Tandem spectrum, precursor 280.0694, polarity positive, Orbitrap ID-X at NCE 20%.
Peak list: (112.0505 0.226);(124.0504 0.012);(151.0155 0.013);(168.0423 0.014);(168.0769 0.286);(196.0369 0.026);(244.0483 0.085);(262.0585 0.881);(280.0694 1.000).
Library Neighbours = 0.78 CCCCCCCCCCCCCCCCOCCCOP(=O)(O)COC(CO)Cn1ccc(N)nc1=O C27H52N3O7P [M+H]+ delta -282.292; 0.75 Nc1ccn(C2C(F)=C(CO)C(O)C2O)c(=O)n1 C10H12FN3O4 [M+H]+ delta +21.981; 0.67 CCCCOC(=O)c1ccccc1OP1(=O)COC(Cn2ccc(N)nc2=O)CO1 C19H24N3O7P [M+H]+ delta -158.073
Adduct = [M+H]+
Neutral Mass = 279.0620
Formula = C8H14N3O6P
Precursor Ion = C8H15N3O6P+
Fragments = 262.0585 C8H13N3O5P+; 168.0769 C7H10N3O2+; 112.0505 C4H6N3O+
Neutral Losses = H2O (water) to 262.0585
Name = Cidofovir
Smiles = Nc1ccn(CC(CO)OCP(=O)(O)O)c(=O)n1
